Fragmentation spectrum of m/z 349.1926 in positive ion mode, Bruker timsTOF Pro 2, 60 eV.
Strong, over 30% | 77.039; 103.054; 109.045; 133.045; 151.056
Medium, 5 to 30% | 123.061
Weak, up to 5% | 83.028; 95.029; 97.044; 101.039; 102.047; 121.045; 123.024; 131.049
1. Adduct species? [M+H]+
2. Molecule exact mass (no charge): 348.1849
3. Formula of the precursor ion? C19H26FN2O3+
4. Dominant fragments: 151.056 C9H8FO+, 133.045 C9H6F+, 103.054 C8H7+
5. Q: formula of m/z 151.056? C9H8FO+
6. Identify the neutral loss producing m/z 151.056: C10H18N2O2
7. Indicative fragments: 109.045 = fluorobenzyl; 77.039 = phenyl
8. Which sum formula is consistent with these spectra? C19H25FN2O3
9. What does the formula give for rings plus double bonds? 8
10. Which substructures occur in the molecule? amide; benzene ring; piperidine; aryl fluoride
11. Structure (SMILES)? C1CN(C(=O)c2cc(F)ccc2CC)CCC1C1CCC(C(N)=O)O1
